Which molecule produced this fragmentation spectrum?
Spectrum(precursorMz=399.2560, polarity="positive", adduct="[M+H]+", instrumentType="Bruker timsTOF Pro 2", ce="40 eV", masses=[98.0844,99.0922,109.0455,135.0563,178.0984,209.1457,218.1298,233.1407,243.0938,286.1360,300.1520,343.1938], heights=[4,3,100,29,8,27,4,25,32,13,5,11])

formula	C23H31FN4O
smiles	CC1CN(Cc2ccc(F)cc2)CCN1C(=O)c1cc(C2CC2)n(C(C)(C)C)n1
name	1-(1-tert-butyl-5-cyclopropyl-1H-pyrazole-3-carbonyl)-4-[(4-fluorophenyl)methyl]-2-methylpiperazine
